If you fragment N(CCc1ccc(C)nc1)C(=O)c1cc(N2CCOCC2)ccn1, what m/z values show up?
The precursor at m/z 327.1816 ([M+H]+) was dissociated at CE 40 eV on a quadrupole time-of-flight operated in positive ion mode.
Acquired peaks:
[
<p m="92.0506" h="4"/> = C6H6N+
<p m="119.0629" h="2"/> = C7H7N2+
<p m="120.0817" h="54"/> = C8H10N+
<p m="135.0927" h="3"/> = C8H11N2+
<p m="163.0874" h="100"/> = C9H11N2O+
<p m="165.1033" h="4"/> = C9H13N2O+
<p m="181.0977" h="6"/>
<p m="309.1727" h="2"/> = C18H21N4O+
<p m="327.1828" h="7"/> = C18H23N4O2+
]
CCS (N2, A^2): 177.3
